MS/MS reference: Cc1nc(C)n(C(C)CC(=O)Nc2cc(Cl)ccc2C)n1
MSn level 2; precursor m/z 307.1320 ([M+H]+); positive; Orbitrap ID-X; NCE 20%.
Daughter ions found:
[(98.0711, 74) [C4H8N3+] (166.0975, 8) [C8H12N3O+] (168.0211, 21) [C8H7ClNO+] (210.0682, 38) [C11H13ClNO+] (307.1324, 100) [C15H20ClN4O+]]
